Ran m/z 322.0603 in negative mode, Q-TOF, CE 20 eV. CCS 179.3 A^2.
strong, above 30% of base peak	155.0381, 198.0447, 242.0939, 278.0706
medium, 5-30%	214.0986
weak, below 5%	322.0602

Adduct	[M-H]-
Formula	C14H14ClN3O4
Groups	carboxylic acid, amide, furan, pyrimidine, aryl chloride
Smiles	CC(C)c1ncc(Cl)c(C(=O)NCc2ccc(C(=O)O)o2)n1
